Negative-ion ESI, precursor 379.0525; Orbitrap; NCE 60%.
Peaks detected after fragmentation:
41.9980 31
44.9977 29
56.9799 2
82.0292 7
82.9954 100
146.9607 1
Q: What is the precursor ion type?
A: [M+HCOO]-
Q: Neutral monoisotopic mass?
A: 334.0543
Q: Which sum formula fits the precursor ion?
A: C17H16ClN2O4S-
Q: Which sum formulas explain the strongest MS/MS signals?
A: 82.9954 C4H3S-, 82.0292 C4H4NO-, 41.9980 CNO-
Q: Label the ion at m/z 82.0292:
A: C4H4NO-
Q: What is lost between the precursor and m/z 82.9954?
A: C13H13ClN2O4
Q: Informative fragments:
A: 41.9980 = cyanate
Q: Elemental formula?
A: C16H15ClN2O2S
Q: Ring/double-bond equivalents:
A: 10
Q: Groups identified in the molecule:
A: amide; lactam; benzene ring; thiophene; aryl chloride
Q: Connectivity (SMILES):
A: O=C(NCC1CC(=O)N(c2ccc(Cl)cc2)C1)c1cccs1
